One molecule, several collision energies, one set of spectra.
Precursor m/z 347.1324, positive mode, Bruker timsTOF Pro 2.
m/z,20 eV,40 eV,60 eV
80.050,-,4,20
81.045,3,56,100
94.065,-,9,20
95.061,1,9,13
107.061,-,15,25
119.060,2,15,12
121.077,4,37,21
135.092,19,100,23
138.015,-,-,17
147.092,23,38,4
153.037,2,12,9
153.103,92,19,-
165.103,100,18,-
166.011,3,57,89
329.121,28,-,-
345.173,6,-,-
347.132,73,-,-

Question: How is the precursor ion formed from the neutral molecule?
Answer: [M+H]+
Question: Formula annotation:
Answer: C17H16F2N4O2
Question: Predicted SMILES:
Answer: N#Cc1cc(F)c(C(=O)NCC2CCCOC2c2ccn[nH]2)c(F)c1
